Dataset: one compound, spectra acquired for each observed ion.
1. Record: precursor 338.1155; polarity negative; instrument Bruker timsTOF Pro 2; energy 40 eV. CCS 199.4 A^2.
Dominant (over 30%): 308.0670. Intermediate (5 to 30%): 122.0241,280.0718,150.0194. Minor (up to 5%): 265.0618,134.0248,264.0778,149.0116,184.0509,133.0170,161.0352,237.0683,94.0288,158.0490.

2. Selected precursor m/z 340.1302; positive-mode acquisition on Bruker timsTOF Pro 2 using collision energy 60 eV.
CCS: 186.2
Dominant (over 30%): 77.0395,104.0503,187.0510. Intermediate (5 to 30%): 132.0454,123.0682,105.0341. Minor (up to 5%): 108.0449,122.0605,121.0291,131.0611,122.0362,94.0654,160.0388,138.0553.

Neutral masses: 339.1228 from 338.1155 as [M-H]-; 339.1229 from 340.1302 as [M+H]+.
{"formula": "C18H17N3O4", "fragments": "from the [M+H]+ precursor, 187.0510 C10H7N2O2+, 132.0454 C8H6NO+, 123.0682 C7H9NO+, 104.0503 C7H6N+, 77.0395 C6H5+", "smiles": "COc1ccc(NC(=O)c2nn(-c3ccccc3)cc2O)cc1OC"}
